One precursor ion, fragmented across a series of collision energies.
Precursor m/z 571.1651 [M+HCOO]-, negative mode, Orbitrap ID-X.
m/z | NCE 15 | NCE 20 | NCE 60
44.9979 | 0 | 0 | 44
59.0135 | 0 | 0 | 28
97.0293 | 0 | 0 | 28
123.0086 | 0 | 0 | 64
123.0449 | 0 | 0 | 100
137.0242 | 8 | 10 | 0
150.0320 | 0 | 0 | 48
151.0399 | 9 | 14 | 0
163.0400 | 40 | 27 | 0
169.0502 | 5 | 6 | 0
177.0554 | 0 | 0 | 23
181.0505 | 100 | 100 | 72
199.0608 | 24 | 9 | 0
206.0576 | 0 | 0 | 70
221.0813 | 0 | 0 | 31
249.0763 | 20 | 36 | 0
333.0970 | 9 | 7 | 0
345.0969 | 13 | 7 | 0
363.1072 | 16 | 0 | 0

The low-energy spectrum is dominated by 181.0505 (C9H9O4-), the high-energy spectrum by 123.0449 (C7H7O2-).
{"fragments": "363.1072 C18H19O8-; 345.0969 C18H17O7-; 249.0763 C13H13O5-; 221.0813 C12H13O4-; 206.0576 C11H10O4-; 199.0608 C9H11O5-; 181.0505 C9H9O4-; 177.0554 C10H9O3-", "formula": "C24H30O13", "np_class": "Terpenoids; Monoterpenoids; Iridoids monoterpenoids", "smiles": "COc1ccc(C(=O)OC2C3C=COC(OC4OC(CO)C(O)C(O)C4O)C3C3(CO)OC23)cc1OC", "name": "6-O-Veratroylcatalpol"}
